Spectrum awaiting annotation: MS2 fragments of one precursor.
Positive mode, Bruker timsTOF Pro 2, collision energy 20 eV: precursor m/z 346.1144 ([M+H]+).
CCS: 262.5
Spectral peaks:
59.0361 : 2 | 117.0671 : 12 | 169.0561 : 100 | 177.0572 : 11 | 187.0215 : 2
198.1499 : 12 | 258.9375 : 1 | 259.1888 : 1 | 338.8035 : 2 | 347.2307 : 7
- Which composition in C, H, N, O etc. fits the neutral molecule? C15H23NO4S2
- Give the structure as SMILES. O=S(=O)(CCC1CCOCC1)N1CCOC(c2cccs2)C1
- Record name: 4-[2-(oxan-4-yl)ethanesulfonyl]-2-(thiophen-2-yl)morpholine
